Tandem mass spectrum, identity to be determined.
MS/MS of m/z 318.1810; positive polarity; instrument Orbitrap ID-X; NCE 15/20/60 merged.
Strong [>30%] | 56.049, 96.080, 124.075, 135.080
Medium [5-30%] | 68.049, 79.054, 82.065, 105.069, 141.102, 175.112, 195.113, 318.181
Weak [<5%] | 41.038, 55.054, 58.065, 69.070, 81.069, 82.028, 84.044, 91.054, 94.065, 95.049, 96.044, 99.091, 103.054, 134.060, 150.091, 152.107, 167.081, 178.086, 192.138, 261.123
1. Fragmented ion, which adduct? [M+H]+
2. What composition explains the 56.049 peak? C3H6N+
3. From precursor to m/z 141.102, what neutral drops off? C10H11NO2
4. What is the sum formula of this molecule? C17H23N3O3
5. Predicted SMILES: COc1cc(C)cc(CNC(=O)NC2CC(=O)N(C3CC3)C2)c1
